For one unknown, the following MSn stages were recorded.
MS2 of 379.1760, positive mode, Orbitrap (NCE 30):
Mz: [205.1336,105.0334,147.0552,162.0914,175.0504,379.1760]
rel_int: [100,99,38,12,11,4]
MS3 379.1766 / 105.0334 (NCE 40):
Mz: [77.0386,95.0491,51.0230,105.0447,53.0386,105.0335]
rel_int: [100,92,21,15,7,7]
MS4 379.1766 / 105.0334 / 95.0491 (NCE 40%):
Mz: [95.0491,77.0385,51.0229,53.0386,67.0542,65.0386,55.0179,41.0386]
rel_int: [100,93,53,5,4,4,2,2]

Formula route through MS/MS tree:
C21H23N4O3+, minus C14H18N4O2 gives C7H5O+
{"adduct": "[M+H]+", "formula": "C21H22N4O3", "smiles": "O=C(Cn1c(=O)[nH]c2ccccc21)N1CCCN(C(=O)c2ccccc2)CC1"}
